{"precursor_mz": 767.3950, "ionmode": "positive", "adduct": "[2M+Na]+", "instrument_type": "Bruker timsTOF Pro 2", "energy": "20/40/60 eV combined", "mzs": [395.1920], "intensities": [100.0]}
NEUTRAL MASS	372.2025
FORMULA	C19H27F3N2O2
PRECURSOR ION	C38H54F6N4NaO4+
